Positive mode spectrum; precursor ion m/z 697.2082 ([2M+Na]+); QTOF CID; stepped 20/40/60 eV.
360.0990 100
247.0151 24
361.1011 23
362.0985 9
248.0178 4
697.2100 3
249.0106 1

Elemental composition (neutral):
C15H19N3O4S
Inferred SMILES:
CC(C)(C)C(NC(=O)CCc1nnc(-c2ccsc2)o1)C(=O)O
